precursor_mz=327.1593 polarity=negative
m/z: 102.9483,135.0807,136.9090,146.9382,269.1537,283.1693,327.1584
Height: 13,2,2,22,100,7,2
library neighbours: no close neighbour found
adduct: [M-H]-
neutral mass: 328.1675
formula: C20H24O4
fragments: 283.1693 C19H23O2-, 269.1537 C18H21O2-
neutral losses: CO2 (carbon dioxide) to 283.1693
smiles: c1cc(O)c(C(C)C)cc1Cc1c(C)cc(OCC(=O)O)cc1C
name: Sobetirome
instrument: Orbitrap ID-X
collision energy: NCE 30%
